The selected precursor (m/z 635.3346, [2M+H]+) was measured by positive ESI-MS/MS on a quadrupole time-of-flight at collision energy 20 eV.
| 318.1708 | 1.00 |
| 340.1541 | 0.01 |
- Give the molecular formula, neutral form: C18H23NO4
